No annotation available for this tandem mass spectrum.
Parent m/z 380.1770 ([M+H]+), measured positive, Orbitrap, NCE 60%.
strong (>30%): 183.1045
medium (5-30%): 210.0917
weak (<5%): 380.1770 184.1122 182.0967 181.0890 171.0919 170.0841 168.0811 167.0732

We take [M+H]+, so the intact neutral weighs 380.1770 - 1.0073 = 379.1697 Da.
A 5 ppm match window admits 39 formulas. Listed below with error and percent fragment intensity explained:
C22H22FN3O2 +0.3 ppm, 100%
C17H23ClFN7 +2.6 ppm, 100%
C19H23F2N3O3 -2.7 ppm, 100%
C25H21N3O +3.3 ppm, 100%
Tie-break: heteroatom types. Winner C25H21N3O (+3.3 ppm, RDBE 17); runner-up C22H22FN3O2 needs more element kinds.
My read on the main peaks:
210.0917 C14H12NO+, loss of C11H10N2
184.1122 C13H14N+, loss of C12H8N2O
183.1045 C13H13N+, loss of C12H9N2O
182.0967 C13H12N+, loss of C12H10N2O
Best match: Wnt-C59 (C25H21N3O), SMILES c1(C)cc(-c2ccc(CC(=O)Nc3ccc(-c4cccnc4)cc3)cc2)ccn1
Compound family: Pyridines and derivatives / Phenylpyridines
